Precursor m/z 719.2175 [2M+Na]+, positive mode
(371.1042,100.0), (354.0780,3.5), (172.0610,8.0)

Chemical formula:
C17H20N2O4S
2D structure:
COc1c(C)cc(C)cc1S(=O)(=O)Nc1cccc(C)c1C(N)=O
Which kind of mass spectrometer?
Bruker timsTOF Pro 2
Which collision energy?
20/40/60 eV combined
CCS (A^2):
257.2
